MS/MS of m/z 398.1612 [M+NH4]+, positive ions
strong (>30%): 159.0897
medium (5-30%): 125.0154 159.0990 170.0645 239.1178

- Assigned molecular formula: C20H17FN4O3
- Assign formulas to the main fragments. 159.0897 C10H11N2+
- Which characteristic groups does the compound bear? amide; lactam; benzene ring; pyrazole; aryl fluoride
- Putative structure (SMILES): Cc1cc(F)ccc1-n1ccc(C(=O)Nc2ccc3c(c2)NC(=O)C(C)O3)n1
- Instrument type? Bruker timsTOF Pro 2
- Collision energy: 40 eV
- Collision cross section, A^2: 192.3
